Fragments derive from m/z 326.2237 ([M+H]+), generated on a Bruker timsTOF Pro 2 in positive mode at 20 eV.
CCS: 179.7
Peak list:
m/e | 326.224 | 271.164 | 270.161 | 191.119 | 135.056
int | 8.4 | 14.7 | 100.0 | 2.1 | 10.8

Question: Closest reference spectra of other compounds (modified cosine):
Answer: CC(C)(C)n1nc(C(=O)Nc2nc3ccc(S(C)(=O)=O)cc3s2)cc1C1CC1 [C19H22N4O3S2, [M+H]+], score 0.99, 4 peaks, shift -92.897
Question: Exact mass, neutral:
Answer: 325.2154
Question: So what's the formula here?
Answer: C20H27N3O
Question: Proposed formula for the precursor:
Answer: C20H28N3O+
Question: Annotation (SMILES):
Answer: CCN(C(=O)c1cc(C2CC2)n(C(C)(C)C)n1)c1ccccc1C
